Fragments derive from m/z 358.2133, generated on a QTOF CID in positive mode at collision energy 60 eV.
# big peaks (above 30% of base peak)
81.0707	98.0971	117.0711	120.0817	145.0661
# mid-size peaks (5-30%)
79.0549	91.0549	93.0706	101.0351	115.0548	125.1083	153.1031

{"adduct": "[M+H]+", "formula": "C20H27N3O3", "fragments": "120.0817 C8H10N+, 98.0971 C6H12N+, 81.0707 C6H9+", "smiles": "CC(=O)NC(CC(=O)N1CC(=O)NC2CCCCC21)c1ccc(C)cc1"}
